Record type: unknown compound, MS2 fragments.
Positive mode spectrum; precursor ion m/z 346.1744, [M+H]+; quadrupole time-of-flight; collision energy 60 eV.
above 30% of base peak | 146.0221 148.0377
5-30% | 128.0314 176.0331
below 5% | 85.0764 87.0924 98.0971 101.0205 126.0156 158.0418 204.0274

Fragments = 176.0331 C7H5F3NO+; 148.0377 C6H5F3N+; 146.0221 C6H3F3N+; 98.0971 C6H12N+
Formula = C16H22F3N3O2
Groups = amide; tertiary amine; pyridine; pyrrolidine; trifluoromethyl
Name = 1-{2-[3-(dimethylamino)-4-ethylpyrrolidin-1-yl]-2-oxoethyl}-3-(trifluoromethyl)-1,2-dihydropyridin-2-one
Smiles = CCC1CN(C(=O)Cn2cccc(C(F)(F)F)c2=O)CC1N(C)C
